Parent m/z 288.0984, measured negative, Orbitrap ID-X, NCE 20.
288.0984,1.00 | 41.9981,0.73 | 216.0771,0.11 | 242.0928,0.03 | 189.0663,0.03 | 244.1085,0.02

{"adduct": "[M-H]-", "formula": "C14H15N3O4", "fragments": "242.0928 C13H12N3O2-, 216.0771 C11H10N3O2-, 41.9981 CNO-", "neutral_losses": "CH2O2 (formic acid (or H2O + CO)) to 242.0928", "smiles": "N1(c2nc(-c3cccc(OC)c3)no2)CCCC1C(=O)O"}
